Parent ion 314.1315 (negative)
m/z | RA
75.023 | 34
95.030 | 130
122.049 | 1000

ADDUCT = [M-H]-
CANDIDATE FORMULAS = C19H22ClNO (-0.7 ppm), C17H18FN3O2 (+1.5 ppm), C14H22ClF4N (+3.4 ppm), C11H20F3N3O4 (-5.8 ppm), C11H23ClFN3O4 (+8.5 ppm); 33 CHNOPSFCl formulas within 10 ppm
FORMULA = C17H18FN3O2
SMILES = COc1ccc(NC(=O)NC2CC2c2cccc(F)c2)c(C)n1
NAME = 3-[(1R,2S)-2-(3-fluorophenyl)cyclopropyl]-1-(6-methoxy-2-methylpyridin-3-yl)urea
INSTRUMENT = Bruker timsTOF Pro 2
COLLISION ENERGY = 60 eV
CCS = 193.4
